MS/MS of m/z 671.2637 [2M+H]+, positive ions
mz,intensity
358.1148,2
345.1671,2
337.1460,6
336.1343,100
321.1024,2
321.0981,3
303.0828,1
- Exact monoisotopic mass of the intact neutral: 335.1270
- Which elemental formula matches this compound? C19H17N3O3
- Deduce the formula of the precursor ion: C38H35N6O6+
- Major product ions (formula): 336.1343 C19H18N3O3+
- How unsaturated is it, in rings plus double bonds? 13
- Instrument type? Bruker timsTOF Pro 2
- Energy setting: 20 eV
- CCS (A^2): 242.3
